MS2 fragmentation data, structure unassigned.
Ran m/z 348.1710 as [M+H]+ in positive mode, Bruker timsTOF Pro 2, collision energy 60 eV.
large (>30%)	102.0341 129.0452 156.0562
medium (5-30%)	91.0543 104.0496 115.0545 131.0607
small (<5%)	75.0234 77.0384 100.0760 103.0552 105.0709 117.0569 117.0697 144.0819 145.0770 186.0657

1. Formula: C21H21N3O2
2. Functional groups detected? amide, benzene ring, morpholine
3. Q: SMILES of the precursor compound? CC1COC(c2ccccc2)C(C)N1C(=O)c1cnc2ccccc2n1
